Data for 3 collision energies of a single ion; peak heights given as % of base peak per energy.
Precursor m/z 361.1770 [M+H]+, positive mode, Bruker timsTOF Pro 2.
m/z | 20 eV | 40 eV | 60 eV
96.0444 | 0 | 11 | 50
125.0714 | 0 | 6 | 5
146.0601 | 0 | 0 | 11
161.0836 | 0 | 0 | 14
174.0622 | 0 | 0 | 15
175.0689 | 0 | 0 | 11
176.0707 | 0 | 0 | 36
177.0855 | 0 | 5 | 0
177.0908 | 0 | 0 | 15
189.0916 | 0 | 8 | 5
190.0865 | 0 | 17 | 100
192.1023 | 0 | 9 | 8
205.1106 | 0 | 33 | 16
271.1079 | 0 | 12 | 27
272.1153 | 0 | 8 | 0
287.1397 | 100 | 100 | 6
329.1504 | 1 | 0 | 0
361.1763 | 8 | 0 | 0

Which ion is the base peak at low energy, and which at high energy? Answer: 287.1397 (C16H19N2O3+) and 190.0865 (C11H12NO2+), respectively.
Question: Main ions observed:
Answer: 287.1397 C16H19N2O3+; 271.1079 C15H15N2O3+; 205.1106 C12H15NO2+; 190.0865 C11H12NO2+; 177.0908 C11H13O2+; 176.0707 C10H10NO2+; 161.0836 C10H11NO+; 146.0601 C9H8NO+
Question: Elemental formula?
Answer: C19H24N2O5
Question: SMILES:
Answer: C(C(=O)OC)C1c2cc(OC)c(OC)cc2CCN1Cc1cc(C)on1
